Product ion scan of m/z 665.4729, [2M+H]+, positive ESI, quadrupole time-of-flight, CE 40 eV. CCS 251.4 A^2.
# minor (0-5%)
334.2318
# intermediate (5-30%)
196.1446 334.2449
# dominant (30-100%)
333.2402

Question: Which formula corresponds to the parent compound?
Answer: C17H28N6O
Question: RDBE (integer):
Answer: 7
Question: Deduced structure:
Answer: O=C1CNCCN1C1CCCN(Cc2nnc3n2CCCCC3)C1
